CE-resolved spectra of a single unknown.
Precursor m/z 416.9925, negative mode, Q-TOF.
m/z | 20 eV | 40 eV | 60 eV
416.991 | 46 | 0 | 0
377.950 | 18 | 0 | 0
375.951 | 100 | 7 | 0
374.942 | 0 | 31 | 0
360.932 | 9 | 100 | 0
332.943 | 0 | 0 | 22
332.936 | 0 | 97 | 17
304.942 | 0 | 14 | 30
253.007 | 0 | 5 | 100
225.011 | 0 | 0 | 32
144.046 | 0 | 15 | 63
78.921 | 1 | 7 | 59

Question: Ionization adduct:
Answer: [M-H]-
Question: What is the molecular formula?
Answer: C18H15BrN2O3S
Question: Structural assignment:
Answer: C=CCOc1ccc(C=Cc2nc3sc(Br)cc3c(=O)[nH]2)cc1OC
